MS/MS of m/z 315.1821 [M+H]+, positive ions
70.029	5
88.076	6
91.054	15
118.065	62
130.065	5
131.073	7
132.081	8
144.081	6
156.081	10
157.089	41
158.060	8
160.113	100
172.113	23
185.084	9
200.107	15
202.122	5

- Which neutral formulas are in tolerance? C17H22N4O2 (+1.7 ppm), C9H26N6O4S (+3.8 ppm), C10H27FN6S2 (+8.1 ppm), C12H20F2N8 (-9.8 ppm); 28 CHNOPSFCl formulas within 10 ppm
- Proposed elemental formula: C17H22N4O2
- Structure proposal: Cc1ccc(-n2nnc(C(=O)N3CCOCC3)c2C(C)C)cc1
- Which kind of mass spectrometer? Bruker timsTOF Pro 2
- Which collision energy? 40 eV
- CCS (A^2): 176.7
